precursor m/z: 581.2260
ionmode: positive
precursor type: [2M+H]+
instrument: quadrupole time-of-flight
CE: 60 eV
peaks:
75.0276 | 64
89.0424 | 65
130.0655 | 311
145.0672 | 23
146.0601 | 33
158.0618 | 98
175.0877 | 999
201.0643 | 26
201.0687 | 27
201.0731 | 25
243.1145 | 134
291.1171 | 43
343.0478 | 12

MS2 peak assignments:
243.1145 C14H15N2O2+, 175.0877 C10H11N2O+, 146.0601 C9H8NO+, 130.0655 C9H8N+, 89.0424 C4H9S+, 75.0276 C3H7S+
Neutral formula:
C15H18N2O2S
Contained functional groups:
amide; thioether; benzene ring; pyridine
Top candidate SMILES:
CSC(C)CC(=O)NCc1cc(=O)[nH]c2ccccc12
Compound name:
3-(methylsulfanyl)-N-[(2-oxo-1,2-dihydroquinolin-4-yl)methyl]butanamide
